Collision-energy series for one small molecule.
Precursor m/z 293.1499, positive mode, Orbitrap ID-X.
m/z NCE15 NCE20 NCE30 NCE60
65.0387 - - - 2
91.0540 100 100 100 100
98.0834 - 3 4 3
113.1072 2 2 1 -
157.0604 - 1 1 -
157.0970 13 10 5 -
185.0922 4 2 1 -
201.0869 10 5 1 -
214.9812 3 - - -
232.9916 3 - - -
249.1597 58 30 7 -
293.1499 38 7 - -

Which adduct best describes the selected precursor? [M+H]+
Which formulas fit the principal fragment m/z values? 249.1597 C14H21N2O2+, 201.0869 C8H13N2O4+, 157.0970 C7H13N2O2+, 91.0540 C7H7+
Q: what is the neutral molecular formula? C15H20N2O4
Candidate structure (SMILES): C1CN(CC(=O)O)CCCN1C(=O)OCc1ccccc1
